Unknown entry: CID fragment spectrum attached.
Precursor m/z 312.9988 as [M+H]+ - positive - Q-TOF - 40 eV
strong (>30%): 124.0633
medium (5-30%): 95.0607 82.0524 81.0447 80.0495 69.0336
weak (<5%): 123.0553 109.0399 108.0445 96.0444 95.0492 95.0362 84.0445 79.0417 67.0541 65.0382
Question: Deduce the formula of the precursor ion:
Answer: C12H11BrFN2O2+
Question: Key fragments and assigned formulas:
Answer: 124.0633 C6H8N2O+; 95.0607 C5H7N2+; 82.0524 C4H6N2+
Question: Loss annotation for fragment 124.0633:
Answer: C6H3BrFO
Question: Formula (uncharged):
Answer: C12H10BrFN2O2
Question: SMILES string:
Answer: Fc1cc(Br)ccc1OCc1nnc(C2CC2)o1
